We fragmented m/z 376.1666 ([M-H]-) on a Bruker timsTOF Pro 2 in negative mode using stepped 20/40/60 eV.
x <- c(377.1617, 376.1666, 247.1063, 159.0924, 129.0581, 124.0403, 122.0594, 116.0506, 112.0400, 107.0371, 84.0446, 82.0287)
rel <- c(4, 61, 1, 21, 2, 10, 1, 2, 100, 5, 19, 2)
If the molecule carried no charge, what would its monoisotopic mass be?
377.1739
Elemental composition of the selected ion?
C22H22N3O3-
Annotate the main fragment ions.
159.0924 C10H11N2-, 124.0403 C6H6NO2-, 112.0400 C5H6NO2-, 107.0371 C6H5NO-, 84.0446 C4H6NO-
Candidate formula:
C22H23N3O3
Suggested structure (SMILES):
COc1ccc(N2CC(C(=O)N(C)Cc3cc4ccccc4[nH]3)CC2=O)cc1
